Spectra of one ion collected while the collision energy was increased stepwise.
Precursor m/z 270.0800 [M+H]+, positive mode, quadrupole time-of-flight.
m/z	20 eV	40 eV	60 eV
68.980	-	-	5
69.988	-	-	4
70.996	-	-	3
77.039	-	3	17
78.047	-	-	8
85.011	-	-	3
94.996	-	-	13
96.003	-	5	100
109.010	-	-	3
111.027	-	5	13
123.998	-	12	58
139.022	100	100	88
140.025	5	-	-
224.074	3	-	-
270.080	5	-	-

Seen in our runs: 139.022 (C7H7OS+) tops the low-energy scan, 96.003 (C5H4S+) tops the high-energy scan.
Which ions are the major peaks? 139.022 C7H7OS+; 123.998 C6H4OS+; 111.027 C6H7S+; 96.003 C5H4S+; 94.996 C5H3S+
Formula: C12H15NO4S
Identify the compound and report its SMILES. CCc1ccc(C(=O)N2CCOC(C(=O)O)C2)s1
Compound: 4-(5-ethylthiophene-2-carbonyl)morpholine-2-carboxylic acid
